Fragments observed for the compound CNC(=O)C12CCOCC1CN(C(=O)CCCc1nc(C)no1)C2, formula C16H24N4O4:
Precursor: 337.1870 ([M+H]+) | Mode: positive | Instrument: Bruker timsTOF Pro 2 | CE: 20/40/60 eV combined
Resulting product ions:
'153.067','1.00'
'337.188','0.82'
'185.129','0.36'
'126.092','0.19'
'125.072','0.09'
'167.119','0.06'
'154.087','0.05'
'83.025','0.02'
'82.066','0.02'
'97.066','0.02'
